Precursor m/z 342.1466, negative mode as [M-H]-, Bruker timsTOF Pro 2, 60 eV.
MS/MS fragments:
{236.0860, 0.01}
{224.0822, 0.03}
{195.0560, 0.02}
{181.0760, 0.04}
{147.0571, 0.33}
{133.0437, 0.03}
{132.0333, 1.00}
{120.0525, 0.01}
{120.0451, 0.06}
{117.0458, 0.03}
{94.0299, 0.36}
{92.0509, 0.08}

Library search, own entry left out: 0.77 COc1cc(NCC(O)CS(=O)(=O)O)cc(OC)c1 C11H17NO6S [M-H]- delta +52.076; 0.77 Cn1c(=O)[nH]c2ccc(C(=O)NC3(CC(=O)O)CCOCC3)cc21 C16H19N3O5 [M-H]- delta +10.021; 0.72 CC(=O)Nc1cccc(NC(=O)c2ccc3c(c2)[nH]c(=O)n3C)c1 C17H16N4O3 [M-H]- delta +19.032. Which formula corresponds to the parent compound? C18H21N3O4. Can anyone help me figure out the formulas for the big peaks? 147.0571 C8H7N2O-; 132.0333 C7H4N2O-; 94.0299 C5H4NO-. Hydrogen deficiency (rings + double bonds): 10. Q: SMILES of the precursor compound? COCCn1cc(C(=O)Nc2ccccc2N(C)C(C)=O)ccc1=O.
